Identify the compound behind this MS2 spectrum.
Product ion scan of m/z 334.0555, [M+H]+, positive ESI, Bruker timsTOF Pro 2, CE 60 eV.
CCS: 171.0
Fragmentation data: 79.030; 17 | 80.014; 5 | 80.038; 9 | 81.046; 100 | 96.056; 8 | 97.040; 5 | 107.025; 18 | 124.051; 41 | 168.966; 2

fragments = 124.051 C5H6N3O+; 107.025 C5H3N2O+; 81.046 C4H5N2+; 80.038 C4H4N2+; 79.030 C4H3N2+
formula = C15H16BrN3O
rdbe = 9
groups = amide; benzene ring; aryl bromide
smiles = CC(C)(Cc1ccc(Br)cc1)NC(=O)c1ccnnc1
name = N-[1-(4-bromophenyl)-2-methylpropan-2-yl]pyridazine-4-carboxamide
